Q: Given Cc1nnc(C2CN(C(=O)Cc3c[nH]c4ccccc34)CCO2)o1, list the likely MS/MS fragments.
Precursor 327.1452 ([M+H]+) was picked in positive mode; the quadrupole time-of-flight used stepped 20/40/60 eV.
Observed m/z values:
- 77.0388 , 3.7 C6H5+
- 85.0401 , 2.1 C3H5N2O+
- 86.0603 , 4.8 C4H8NO+
- 103.0547 , 7.1
- 130.0660 , 100.0 C9H8N+
- 141.0668 , 3.0 C6H9N2O2+
- 158.0609 , 33.6 C10H8NO+
- 170.0929 , 33.6 C7H12N3O2+
- 327.1442 , 13.7 C17H19N4O3+
